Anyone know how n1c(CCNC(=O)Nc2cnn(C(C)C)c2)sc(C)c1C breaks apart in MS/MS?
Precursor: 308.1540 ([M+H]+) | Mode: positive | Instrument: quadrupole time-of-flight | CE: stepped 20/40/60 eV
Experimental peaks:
mass:
87.0269 110.0353 126.1029 128.0532 140.0532 152.0820 157.0797 183.0589
Abundance:
0.19 0.14 0.14 0.35 1.00 0.16 0.45 0.93
ion:
- [C4H4N3O+] [C6H12N3+] [C6H10NS+] [C7H10NS+] [C7H10N3O+] [C7H13N2S+] [C8H11N2OS+]
CCS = 179.1
